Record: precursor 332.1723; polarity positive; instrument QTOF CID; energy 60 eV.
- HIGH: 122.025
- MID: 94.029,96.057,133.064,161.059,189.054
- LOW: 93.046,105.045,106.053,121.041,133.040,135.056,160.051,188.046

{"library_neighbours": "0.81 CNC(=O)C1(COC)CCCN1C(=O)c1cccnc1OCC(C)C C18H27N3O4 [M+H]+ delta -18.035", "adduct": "[M+H]+", "candidate_formulas": "C16H21N5O3 (+1.8 ppm), C15H26ClN3O3 (-3.8 ppm), C10H23F2N5O5 (-5.1 ppm), C12H27ClFN3O4 (-7.2 ppm), C13H22F5N3O (-9.9 ppm); 36 CHNOPSFCl formulas within 10 ppm", "formula": "C16H21N5O3", "precursor_ion": "C16H22N5O3+", "smiles": "CC(C)Oc1ccc(C(=O)Nc2cnn(CC(=O)N(C)C)c2)cn1"}
